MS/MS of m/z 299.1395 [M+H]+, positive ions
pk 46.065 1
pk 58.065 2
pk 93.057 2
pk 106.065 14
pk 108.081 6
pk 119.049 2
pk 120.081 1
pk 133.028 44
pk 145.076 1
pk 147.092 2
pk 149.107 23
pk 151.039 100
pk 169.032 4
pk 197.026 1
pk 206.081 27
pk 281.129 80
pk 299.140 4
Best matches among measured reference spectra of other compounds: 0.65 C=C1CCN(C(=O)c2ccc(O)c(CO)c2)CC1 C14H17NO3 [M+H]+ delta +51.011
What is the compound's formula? C17H18N2O3
Which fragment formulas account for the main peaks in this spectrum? 281.129 C17H17N2O2+, 206.081 C11H12NO3+, 151.039 C8H7O3+, 149.107 C9H13N2+, 133.028 C8H5O2+
Compound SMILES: O=C(O)c1cccc2c1OCCN(CCc1cccnc1)C2
MS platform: Orbitrap ID-X
CE: NCE 30
